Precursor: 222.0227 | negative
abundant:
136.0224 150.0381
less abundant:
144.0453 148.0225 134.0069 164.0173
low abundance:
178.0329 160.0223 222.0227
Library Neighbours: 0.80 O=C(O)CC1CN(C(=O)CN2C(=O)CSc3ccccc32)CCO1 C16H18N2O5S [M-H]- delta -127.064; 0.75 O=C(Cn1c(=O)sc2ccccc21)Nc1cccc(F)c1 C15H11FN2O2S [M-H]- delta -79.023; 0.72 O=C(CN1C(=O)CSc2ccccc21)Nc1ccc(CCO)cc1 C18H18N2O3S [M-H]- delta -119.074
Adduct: [M-H]-
Formula: C10H9NO3S
Fragments: 150.0381 C8H8NS-, 148.0225 C8H6NS-, 144.0453 C9H6NO-, 136.0224 C7H6NS-, 134.0069 C7H4NS-
Smiles: O=C(O)CN1C(=O)CSc2ccccc21
Instrument: Orbitrap ID-X
Collision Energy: NCE 30
